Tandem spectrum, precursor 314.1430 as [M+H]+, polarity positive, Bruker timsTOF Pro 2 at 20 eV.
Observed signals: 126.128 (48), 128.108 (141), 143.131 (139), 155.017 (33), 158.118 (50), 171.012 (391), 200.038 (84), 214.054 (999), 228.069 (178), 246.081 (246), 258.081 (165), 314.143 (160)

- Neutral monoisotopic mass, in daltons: 313.1348
- Parent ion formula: C15H24NO4S+
- Annotation, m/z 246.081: C10H16NO4S+
- what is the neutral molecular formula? C15H23NO4S
- Count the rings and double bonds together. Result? 5
- SMILES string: COc1ccccc1S(=O)(=O)N1CCCOC(C(C)C)C1
